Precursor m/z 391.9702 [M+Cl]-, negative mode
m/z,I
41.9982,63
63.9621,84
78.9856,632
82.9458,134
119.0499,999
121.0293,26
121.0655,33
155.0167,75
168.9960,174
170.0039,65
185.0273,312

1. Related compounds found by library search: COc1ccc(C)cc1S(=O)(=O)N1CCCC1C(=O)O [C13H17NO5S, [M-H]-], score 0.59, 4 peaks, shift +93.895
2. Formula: C12H14Cl2FNO4S
3. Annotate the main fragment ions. 185.0273 C8H9O3S-, 168.9960 C7H5O3S-, 82.9458 CHCl2-, 78.9856 CH3O2S-, 63.9621 O2S-
4. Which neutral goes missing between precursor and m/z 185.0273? C4H5Cl3FNO
5. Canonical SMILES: CS(=O)(=O)c1ccc(C(O)C(CF)NC(=O)C(Cl)Cl)cc1
6. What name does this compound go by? Florfenicol
7. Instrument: Orbitrap ID-X
8. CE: NCE 60
